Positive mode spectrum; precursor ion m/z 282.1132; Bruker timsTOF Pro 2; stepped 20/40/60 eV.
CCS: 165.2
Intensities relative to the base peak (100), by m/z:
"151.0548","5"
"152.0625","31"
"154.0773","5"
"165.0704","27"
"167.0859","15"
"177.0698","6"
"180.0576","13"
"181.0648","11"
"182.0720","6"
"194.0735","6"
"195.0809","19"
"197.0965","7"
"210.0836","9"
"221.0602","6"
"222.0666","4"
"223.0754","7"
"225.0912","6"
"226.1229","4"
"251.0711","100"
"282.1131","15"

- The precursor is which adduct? [M+H]+
- Name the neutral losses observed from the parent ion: CH5N (methylamine) to 251.0711
- Elemental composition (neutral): C17H15NO3
- Structure, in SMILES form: CNC(=O)c1cc2cccc(-c3ccccc3OC)c2o1
